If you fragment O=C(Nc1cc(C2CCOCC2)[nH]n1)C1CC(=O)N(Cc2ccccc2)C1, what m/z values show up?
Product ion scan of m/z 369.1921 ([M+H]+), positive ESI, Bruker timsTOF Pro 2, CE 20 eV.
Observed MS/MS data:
**DOMINANT [above 30% of base peak]** 250.119 / 369.193
**INTERMEDIATE [5-30%]** 91.055 / 120.081 / 168.113
**MINOR [below 5%]** 340.166
Ion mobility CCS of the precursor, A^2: 190.5
